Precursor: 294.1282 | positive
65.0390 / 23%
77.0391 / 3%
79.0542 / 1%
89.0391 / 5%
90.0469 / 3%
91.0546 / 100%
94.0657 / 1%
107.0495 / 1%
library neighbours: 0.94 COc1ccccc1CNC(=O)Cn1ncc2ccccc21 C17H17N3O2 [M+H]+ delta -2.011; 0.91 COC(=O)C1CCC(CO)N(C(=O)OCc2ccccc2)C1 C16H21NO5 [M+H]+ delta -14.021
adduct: [M+H]+
candidate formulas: C14H19N3O2S (+3.8 ppm), C16H17F2NO2 (-6.2 ppm), C7H19F3N5O2P (-6.6 ppm), C9H20ClN7S (+6.8 ppm); 29 CHNOPSFCl formulas within 10 ppm
formula: C14H19N3O2S
fragments: 91.0546 C7H7+; 89.0391 C7H5+
diagnostic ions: 91.0546 = benzyl/tropylium; 77.0391 = phenyl
smiles: Cc1cc(C)n(Cc2cccc(S(=O)(=O)N(C)C)c2)n1
instrument: Bruker timsTOF Pro 2
collision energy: 60 eV
ccs: 169.4
